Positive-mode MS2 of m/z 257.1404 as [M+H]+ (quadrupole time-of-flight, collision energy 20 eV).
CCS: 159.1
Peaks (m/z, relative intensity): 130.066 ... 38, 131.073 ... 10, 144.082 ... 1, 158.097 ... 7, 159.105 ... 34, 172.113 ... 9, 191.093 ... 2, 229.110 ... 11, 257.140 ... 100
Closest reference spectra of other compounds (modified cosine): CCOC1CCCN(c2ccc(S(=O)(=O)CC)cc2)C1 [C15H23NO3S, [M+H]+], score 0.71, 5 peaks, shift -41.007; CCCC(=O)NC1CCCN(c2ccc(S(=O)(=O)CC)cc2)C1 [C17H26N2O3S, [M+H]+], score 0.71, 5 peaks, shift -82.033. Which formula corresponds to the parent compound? C14H16N4O. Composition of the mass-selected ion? C14H17N4O+. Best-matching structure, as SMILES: O=c1nc(CN2CC3(CCC3)c3ccccc32)[nH][nH]1.
